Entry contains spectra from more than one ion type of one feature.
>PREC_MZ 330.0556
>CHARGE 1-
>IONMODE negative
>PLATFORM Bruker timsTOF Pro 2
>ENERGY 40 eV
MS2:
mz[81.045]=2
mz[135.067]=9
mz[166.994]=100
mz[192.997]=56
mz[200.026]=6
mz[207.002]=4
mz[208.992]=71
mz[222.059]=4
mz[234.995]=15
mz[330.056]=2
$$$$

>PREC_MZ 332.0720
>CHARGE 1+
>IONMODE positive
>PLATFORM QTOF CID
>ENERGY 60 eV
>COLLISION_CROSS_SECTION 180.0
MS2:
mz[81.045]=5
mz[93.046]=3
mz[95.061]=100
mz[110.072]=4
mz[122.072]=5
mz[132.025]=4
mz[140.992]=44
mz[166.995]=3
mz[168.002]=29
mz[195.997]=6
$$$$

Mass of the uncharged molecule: 331.0629 from 330.0556 as [M-H]-; 331.0647 from 332.0720 as [M+H]+.
formula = C15H11ClFN5O
fragments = from the [M+H]+ precursor, 168.002 C8H4ClFN+; 132.025 C8H3FN+; 81.045 C4H5N2+
smiles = Cn1nccc1Cc1noc(-c2[nH]c3ccc(F)cc3c2Cl)n1
